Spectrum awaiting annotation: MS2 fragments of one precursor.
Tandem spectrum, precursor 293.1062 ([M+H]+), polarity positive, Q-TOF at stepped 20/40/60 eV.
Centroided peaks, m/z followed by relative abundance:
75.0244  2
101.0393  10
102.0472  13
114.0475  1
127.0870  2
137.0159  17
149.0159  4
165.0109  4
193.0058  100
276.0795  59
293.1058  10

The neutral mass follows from [M+H]+ as 293.1062 - 1.0073 = 292.0989 Da.
There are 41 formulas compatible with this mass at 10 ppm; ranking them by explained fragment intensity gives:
C15H17ClN2O2 +3.7 ppm, 99%
C14H17N2O3P +4.3 ppm, 99%
C6H19ClFN6O2P +3.3 ppm, 98%
C10H14F2N4O4 +2.1 ppm, 95%
C13H13FN4O3 +6.0 ppm, 90%
Spectrum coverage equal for C15H17ClN2O2 and C14H17N2O3P. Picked C15H17ClN2O2, +3.7 ppm, RDBE 8.
Taking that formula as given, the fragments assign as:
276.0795 C15H15ClNO2+, loss of ammonia (H3N)
193.0058 C10H6ClO2+, loss of C5H12N2
137.0159 C8H6Cl+, loss of C7H12N2O2
102.0472 C8H6+, loss of C7H12ClN2O2
101.0393 C8H5+, loss of C7H13ClN2O2
Substructures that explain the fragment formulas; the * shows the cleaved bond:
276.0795 *C1CCCN(C(=O)c2oc3ccc(Cl)cc3c2C)C1
193.0058 *C(=O)c1oc2ccc(Cl)cc2c1C
ID: Cc1c(C(=O)N2CCCC(N)C2)oc2ccc(Cl)cc12  FORMULA: C15H17ClN2O2
